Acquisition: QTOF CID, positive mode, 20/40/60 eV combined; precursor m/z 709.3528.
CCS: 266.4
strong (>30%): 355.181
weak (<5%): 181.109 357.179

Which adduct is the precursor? [2M+H]+. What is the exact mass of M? 354.1726. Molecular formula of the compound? C16H26N4O3S. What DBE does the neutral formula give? 6. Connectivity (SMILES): Cn1cc(N2CCN(S(=O)(=O)CC3(C)CCCCC3)CC2=O)cn1.
